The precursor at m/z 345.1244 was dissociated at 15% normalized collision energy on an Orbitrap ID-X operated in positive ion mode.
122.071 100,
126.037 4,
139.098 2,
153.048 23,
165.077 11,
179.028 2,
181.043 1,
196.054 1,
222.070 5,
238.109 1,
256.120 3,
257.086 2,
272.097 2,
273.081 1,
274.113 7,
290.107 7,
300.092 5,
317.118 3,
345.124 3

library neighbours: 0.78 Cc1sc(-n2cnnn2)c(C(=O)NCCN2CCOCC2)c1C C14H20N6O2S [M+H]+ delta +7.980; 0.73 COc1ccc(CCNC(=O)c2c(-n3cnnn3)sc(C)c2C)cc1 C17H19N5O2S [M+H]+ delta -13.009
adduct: [M+H]+
neutral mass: 344.1168
formula: C14H16N8OS
fragments: 165.077 C7H9N4O+; 126.037 C6H8NS+; 122.071 C6H8N3+
rdbe: 11
smiles: O=C(NCCNc1ncccn1)c1c(-n2cnnn2)sc(C)c1C
